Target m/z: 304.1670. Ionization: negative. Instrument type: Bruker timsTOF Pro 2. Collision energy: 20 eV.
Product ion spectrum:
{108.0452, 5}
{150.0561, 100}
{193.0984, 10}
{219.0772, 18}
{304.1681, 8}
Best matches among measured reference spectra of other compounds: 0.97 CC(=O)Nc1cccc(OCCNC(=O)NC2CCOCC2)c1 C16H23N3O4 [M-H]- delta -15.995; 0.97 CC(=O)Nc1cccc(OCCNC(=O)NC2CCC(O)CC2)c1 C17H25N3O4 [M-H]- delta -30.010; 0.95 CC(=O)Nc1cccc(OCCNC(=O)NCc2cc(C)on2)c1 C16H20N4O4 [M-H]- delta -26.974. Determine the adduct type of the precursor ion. [M-H]-. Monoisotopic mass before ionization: 305.1739. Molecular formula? C16H23N3O3. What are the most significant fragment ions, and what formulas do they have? 219.0772 C11H11N2O3-, 193.0984 C10H13N2O2-, 150.0561 C8H8NO2-, 108.0452 C6H6NO-. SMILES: CC(=O)Nc1cccc(OCCNC(=O)NC2CCCC2)c1.
